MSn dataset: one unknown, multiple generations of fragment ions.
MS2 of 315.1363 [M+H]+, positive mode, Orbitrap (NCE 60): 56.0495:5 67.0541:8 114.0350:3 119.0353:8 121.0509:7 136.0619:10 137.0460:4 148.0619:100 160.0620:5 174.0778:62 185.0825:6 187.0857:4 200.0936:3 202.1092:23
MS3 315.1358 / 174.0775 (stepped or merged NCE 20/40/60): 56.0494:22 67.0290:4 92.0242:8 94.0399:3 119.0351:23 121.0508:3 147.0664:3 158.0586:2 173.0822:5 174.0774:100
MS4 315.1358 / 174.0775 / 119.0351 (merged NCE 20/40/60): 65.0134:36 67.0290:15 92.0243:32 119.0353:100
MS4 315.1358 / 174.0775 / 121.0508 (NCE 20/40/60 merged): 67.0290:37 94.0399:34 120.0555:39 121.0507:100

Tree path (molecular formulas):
C15H16FN6O+, minus C7H8FNO gives C8H8N5+, minus C3H5N gives C5H3N4+
C15H16FN6O+, minus C7H8FNO gives C8H8N5+, minus C3H3N gives C5H5N4+
Question: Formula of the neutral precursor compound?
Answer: C15H15FN6O
Question: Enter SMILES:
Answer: Fc1ccc(OCC2CCN(c3ncnc4nc[nH]c34)C2)nc1
